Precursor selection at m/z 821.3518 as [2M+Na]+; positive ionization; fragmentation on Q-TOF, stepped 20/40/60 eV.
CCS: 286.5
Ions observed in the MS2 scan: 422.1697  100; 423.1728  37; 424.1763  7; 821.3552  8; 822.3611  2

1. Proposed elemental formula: C22H21N7O
2. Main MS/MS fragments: 422.1697 C22H21N7NaO+
